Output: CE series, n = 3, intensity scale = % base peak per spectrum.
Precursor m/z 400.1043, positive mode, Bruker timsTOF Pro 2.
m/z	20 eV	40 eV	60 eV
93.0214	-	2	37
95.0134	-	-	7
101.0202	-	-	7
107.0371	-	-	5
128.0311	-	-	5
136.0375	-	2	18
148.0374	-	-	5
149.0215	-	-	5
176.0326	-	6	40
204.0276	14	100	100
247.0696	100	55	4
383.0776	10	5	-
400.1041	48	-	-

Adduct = [M+H]+
Fragments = 204.0276 C8H5F3NO2+; 176.0326 C7H5F3NO+
Formula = C18H17ClF3N3O2
Name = 2-(3-chlorophenyl)-1-[6-(2,2,2-trifluoroethoxy)pyridine-3-carbonyl]piperazine
Smiles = O=C(c1ccc(OCC(F)(F)F)nc1)N1CCNCC1c1cccc(Cl)c1
